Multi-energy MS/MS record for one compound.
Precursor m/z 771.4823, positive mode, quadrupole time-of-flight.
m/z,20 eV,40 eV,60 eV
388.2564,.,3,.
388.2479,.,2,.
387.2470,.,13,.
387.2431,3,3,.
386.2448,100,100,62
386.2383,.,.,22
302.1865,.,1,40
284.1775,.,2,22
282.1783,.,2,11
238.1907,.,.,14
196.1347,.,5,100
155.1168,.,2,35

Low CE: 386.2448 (C22H32N3O3+) most intense. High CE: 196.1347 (C11H18NO2+) most intense.
ADDUCT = [2M+H]+
FRAGMENTS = 386.2448 C22H32N3O3+; 284.1775 C17H22N3O+; 196.1347 C11H18NO2+
FORMULA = C22H31N3O3
NAME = 1-[1-(2,2-dimethylpropanoyl)piperidine-3-carbonyl]-7-phenyl-1,4-diazepan-5-one
SMILES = C1CCN(C(=O)C(C)(C)C)CC1C(=O)N1CCNC(=O)CC1c1ccccc1
